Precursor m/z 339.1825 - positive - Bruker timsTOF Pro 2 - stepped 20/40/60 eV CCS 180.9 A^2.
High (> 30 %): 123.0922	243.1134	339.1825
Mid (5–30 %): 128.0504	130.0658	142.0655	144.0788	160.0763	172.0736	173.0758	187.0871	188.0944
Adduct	[M+H]+
Candidate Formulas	C14H25F3N4S (+0.1 ppm), C19H22N4O2 (+2.8 ppm), C11H26N6O4S (+4.7 ppm), C24H22N2 (-9.1 ppm); 37 CHNOPSFCl formulas within 10 ppm
Formula	C19H22N4O2
Precursor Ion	C19H23N4O2+
Fragments	243.1134 C14H15N2O2+, 188.0944 C11H12N2O+, 187.0871 C11H11N2O+, 160.0763 C10H10NO+, 142.0655 C10H8N+, 130.0658 C9H8N+, 128.0504 C9H6N+, 123.0922 C7H11N2+
Smiles	c1c(C)nn(C(C)C(=O)NCc2cc(OC)nc3ccccc23)c1C
